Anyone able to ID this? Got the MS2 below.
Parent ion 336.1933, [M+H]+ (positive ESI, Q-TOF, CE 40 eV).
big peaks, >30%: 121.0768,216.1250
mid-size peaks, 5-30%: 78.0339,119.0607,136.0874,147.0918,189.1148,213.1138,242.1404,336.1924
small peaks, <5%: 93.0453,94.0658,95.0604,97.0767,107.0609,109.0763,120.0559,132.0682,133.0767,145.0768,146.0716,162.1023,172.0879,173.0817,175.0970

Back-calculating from [M+H]+, 336.1933 - 1.0073 yields a neutral mass of 335.1860 Da.
Of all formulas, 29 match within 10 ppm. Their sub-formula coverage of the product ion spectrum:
C18H21N7 +0.5 ppm, 99%
C15H22FN7O -2.9 ppm, 100%
C17H25N3O4 +4.5 ppm, 100%
Parsimony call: C18H21N7 (+0.5 ppm, RDBE 12) beats C17H25N3O4, which covers the fragments equally but needs more heteroatom kinds.
Reading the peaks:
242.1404 C13H16N5+, loss of C5H6N2
216.1250 C11H14N5+, loss of C7H8N2
213.1138 C12H13N4+, loss of C6H9N3
147.0918 C9H11N2+, loss of C9H11N5
136.0874 C7H10N3+, loss of C11H12N4
121.0768 C7H9N2+, loss of C11H13N5
119.0607 C7H7N2+, loss of C11H15N5
109.0763 C6H9N2+, loss of C12H13N5
78.0339 C5H4N+, loss of C13H18N6
Suggested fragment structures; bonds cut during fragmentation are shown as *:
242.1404 *c1cncc(N2CCN(c3ccccn3)CC2)n1
147.0918 *CCN(CC*)c1ccccn1
78.0339 *c1ccccn1
Structure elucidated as Cc1cc(C)n(-c2cncc(N3CCN(c4ccccn4)CC3)n2)n1; its formula is C18H21N7.
